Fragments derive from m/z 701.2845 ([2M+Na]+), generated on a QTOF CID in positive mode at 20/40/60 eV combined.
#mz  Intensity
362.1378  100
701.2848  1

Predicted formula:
C20H21NO4
